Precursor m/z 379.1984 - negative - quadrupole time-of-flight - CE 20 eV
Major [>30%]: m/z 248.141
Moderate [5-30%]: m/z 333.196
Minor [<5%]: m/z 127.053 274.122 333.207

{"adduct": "[M+HCOO]-", "neutral_mass": "334.2005", "formula": "C17H26N4O3", "neutral_losses": "CH2O2 (formic acid from the adduct) to 333.196", "groups": "amide, urea, benzene ring", "smiles": "CCCNC(=O)NC(C)(C)C(=O)NCCNC(=O)c1ccccc1", "name": "2-methyl-N-[2-(phenylformamido)ethyl]-2-[(propylcarbamoyl)amino]propanamide"}
